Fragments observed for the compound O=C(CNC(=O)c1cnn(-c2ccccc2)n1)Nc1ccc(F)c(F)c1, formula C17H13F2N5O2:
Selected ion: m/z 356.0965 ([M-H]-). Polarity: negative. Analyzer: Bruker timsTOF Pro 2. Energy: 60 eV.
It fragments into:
#1 88.0190 : 9
#2 92.0505 : 55
#3 117.0456 : 100
#4 128.0311 : 82
#5 129.0470 : 3
#6 154.0117 : 5
CCS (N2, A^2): 194.4
